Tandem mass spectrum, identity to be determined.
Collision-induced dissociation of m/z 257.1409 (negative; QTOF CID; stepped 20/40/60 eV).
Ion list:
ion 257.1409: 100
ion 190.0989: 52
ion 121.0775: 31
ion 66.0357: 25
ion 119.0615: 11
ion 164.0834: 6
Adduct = [M-H]-
Formula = C14H18N4O
Smiles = O=C(NCCn1cccc1)c1[nH]nc2c1CCCC2
